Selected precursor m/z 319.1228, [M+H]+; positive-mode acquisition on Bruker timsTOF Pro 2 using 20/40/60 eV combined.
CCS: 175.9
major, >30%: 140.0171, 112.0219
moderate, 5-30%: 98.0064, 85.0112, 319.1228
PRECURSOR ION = C15H19N4O2S+
FRAGMENTS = 140.0171 C6H6NOS+; 112.0219 C5H6NS+; 98.0064 C4H4NS+
FORMULA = C15H18N4O2S
RDBE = 9
SMILES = C1CC(c2noc(C3CC3)n2)N(C(=O)CCc2cscn2)C1
